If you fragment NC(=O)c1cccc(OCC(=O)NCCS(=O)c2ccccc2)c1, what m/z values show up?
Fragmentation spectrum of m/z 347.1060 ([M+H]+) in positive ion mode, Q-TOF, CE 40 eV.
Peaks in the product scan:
m/z=161.024; intensity=100
m/z=204.066; intensity=70
m/z=85.052; intensity=33
m/z=133.029; intensity=16
m/z=121.029; intensity=8
m/z=178.050; intensity=7
m/z=150.055; intensity=5
m/z=120.058; intensity=5
m/z=160.039; intensity=4
m/z=107.049; intensity=4
m/z=105.034; intensity=4
m/z=91.054; intensity=3
m/z=177.080; intensity=3
m/z=177.076; intensity=3
m/z=162.057; intensity=3
m/z=134.059; intensity=3
m/z=77.039; intensity=3
m/z=109.010; intensity=3
m/z=186.055; intensity=3
m/z=131.050; intensity=2
